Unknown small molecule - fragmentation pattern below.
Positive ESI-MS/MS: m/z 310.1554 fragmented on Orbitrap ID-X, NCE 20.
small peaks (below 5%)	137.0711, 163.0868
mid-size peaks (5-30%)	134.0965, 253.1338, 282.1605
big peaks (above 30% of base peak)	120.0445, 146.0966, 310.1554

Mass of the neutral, [M+H]+ basis: 310.1554 - 1.0073 = 309.1481 Da
Candidate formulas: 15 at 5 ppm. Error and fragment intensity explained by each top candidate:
C18H19N3O2 +1.3 ppm, 100%
C15H20FN3O3 -2.4 ppm, 89%
C8H17F2N9O2 +2.6 ppm, 55%
C16H24NO3P -4.1 ppm, 85%
C17H24ClNO2 -4.6 ppm, 85%
Top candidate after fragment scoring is C18H19N3O2 at +1.3 ppm with RDBE 11.
Main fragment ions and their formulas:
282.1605 C17H20N3O+, loss of carbon monoxide (CO)
253.1338 C16H17N2O+, loss of C2H3NO
146.0966 C10H12N+, loss of C8H8N2O2
137.0711 C7H9N2O+, loss of C11H11NO
134.0965 C9H12N+, loss of C9H8N2O2
120.0445 C7H6NO+, loss of C11H14N2O
Likely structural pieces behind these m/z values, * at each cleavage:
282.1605 *CN(CCN(*)c1ccc(C)cc1)C(=O)c1ccc(C)nc1
137.0711 *N(*)C(=O)c1ccc(C)nc1
134.0965 *CCN(*)c1ccc(C)cc1
120.0445 *C(=O)c1ccc(C)nc1
Final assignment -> 1-(4-methylphenyl)-4-(6-methylpyridine-3-carbonyl)piperazin-2-one, C18H19N3O2, Cc1ccc(N2CCN(C(=O)c3ccc(C)nc3)CC2=O)cc1
